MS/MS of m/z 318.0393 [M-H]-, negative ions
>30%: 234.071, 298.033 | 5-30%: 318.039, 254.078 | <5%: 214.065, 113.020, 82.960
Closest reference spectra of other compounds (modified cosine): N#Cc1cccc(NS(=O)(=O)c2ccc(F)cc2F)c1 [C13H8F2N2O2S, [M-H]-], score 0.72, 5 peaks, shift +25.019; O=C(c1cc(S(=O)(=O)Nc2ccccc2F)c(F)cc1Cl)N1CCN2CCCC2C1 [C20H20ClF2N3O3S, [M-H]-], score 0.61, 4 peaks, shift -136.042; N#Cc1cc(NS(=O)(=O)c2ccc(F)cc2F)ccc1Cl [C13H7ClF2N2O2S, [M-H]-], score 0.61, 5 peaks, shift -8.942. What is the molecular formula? C16H11F2NO2S. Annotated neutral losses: FH (hydrogen fluoride) to 298.033. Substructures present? aniline nitrogen; sulfonamide; benzene ring; aryl fluoride. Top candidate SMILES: O=S(=O)(Nc1ccc2ccccc2c1)c1c(F)cccc1F. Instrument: Orbitrap ID-X. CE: NCE 30%.
